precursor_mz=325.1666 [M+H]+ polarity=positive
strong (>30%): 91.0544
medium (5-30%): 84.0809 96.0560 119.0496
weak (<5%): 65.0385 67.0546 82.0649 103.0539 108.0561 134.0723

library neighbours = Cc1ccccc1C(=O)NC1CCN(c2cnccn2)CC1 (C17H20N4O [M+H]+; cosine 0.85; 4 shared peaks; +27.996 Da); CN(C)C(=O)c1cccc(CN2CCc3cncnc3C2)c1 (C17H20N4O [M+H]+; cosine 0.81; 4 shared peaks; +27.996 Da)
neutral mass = 324.1586
candidate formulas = C18H20N4O2 (+2.2 ppm), C15H24ClF3N2 (+4.0 ppm), C17H24O6 (+6.3 ppm), C12H25ClN4O4 (+8.9 ppm), C16H19F3N4 (+9.7 ppm); 34 CHNOPSFCl formulas within 10 ppm
formula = C18H20N4O2
precursor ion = C18H21N4O2+
smiles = c12ccccc1OC(C(=O)N1CCC(Nc3cccnn3)CC1)C2
name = N-[1-(2,3-dihydro-1-benzofuran-2-carbonyl)piperidin-4-yl]pyridazin-3-amine
instrument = Bruker timsTOF Pro 2
collision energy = 60 eV
ccs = 167.2
